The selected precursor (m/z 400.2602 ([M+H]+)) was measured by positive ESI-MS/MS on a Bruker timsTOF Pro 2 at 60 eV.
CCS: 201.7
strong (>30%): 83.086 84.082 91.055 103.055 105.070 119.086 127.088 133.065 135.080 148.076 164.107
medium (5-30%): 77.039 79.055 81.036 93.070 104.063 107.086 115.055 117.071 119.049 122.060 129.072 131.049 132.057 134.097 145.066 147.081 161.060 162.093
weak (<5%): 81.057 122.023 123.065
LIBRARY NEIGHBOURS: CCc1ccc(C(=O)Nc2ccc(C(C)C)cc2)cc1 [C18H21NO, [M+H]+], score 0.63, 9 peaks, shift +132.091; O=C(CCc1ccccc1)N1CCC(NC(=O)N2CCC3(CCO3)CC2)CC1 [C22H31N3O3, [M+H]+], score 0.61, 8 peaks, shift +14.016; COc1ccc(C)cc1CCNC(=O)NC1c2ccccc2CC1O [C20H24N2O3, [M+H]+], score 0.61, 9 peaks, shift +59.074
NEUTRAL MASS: 399.2522
FORMULA: C23H33N3O3
SMILES: CC1=C(c2ccco2)CN(C(=O)NC2CCN(C(=O)C3CCCCC3)CC2)CC1
NAME: N-(1-cyclohexanecarbonylpiperidin-4-yl)-5-(furan-2-yl)-4-methyl-1,2,3,6-tetrahydropyridine-1-carboxamide
